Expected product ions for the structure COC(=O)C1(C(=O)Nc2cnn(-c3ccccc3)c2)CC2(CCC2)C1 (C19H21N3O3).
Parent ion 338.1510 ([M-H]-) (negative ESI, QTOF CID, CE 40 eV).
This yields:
Small [≤ 5 %]: 93.032 93.035 [C6H5O-]. Medium [5–30 %]: 125.096 [C8H13O-] 116.051 [C8H6N-]. Large [> 30 %]: 153.092 [C9H13O2-] 121.065 [C8H9O-] 123.081 [C8H11O-].
